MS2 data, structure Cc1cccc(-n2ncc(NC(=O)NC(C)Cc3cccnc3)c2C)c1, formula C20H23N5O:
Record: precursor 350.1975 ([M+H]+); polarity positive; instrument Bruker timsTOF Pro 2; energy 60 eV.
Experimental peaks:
m_z=214.0979 h=26
m_z=159.0919 h=37
m_z=156.0686 h=34
m_z=144.0783 h=85
m_z=132.0803 h=37
m_z=120.0812 h=100
m_z=118.0658 h=23
m_z=94.0653 h=24
m_z=93.0576 h=39
m_z=92.0506 h=41
m_z=91.0548 h=44
CCS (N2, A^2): 194.9
